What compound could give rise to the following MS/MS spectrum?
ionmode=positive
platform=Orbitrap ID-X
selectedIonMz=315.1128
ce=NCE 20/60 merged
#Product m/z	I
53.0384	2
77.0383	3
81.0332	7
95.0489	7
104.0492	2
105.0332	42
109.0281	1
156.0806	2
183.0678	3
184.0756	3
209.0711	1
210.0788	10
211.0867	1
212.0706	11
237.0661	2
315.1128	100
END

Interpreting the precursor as [M+H]+ gives M = 315.1128 - 1.0073, i.e. 314.1055 Da.
Got 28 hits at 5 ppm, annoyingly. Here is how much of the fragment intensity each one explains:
C20H14N2O2 0.0 ppm, 100%
C10H12F2N8O2 +1.3 ppm, 100%
C17H15FN2O3 -3.7 ppm, 100%
Coverage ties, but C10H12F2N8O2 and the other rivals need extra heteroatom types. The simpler C20H14N2O2 is right (0.0 ppm; RDBE 15).
Breaking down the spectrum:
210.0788 C13H10N2O+, loss of C7H5O
105.0332 C7H5O+, loss of C13H10N2O; benzoyl
77.0383 C6H5+, loss of C14H10N2O2; phenyl
Possible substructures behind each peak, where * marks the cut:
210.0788 *Nc1ccc2nc(-c3ccccc3)oc2c1
105.0332 *C(=O)c1ccccc1
Solution: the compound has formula C20H14N2O2 and SMILES c1ccc(-c2nc3ccc(NC(=O)c4ccccc4)cc3o2)cc1.
